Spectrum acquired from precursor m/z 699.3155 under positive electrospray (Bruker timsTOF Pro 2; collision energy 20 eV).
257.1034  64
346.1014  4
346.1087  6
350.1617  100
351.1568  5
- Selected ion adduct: [2M+H]+
- Assigned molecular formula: C19H19N5O2
- Ion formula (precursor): C38H39N10O4+
- Please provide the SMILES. c1ccc(NC(=O)C(C)NC(=O)c2cccc(-c3n[nH]c(C)n3)c2)cc1
